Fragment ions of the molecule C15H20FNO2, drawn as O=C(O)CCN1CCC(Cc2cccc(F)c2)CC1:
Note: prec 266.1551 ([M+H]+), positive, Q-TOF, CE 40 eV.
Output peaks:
> 30 %:
206.1344 [C13H17FN+], 109.0452 [C7H6F+], 96.0813 [C6H10N+]
5–30 %:
70.0656 [C4H8N+], 163.0920 [C11H12F+], 135.0610 [C9H8F+]
≤ 5 %:
149.0762 [C10H10F+]
